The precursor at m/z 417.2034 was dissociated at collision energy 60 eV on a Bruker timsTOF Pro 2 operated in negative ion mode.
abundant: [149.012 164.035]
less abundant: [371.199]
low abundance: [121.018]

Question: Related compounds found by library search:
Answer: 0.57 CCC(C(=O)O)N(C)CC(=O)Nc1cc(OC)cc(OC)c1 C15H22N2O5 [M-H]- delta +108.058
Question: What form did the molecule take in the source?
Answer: [M+HCOO]-
Question: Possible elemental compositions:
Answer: C13H30ClFN6O3 (0.0 ppm), C21H28N2O4 (+0.8 ppm), C24H27F3 (-3.5 ppm); 54 CHNOPSFCl formulas within 10 ppm
Question: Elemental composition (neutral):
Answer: C21H28N2O4
Question: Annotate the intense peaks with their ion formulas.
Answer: 371.199 C21H27N2O4-; 164.035 C8H6NO3-
Question: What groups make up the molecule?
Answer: amide, methoxy, benzene ring
Question: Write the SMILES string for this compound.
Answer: COc1cc(NC(=O)C23CC4CC(CC(NC(C)=O)(C4)C2)C3)cc(OC)c1
Question: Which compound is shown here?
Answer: N-(3,5-dimethoxyphenyl)-3-acetamidoadamantane-1-carboxamide
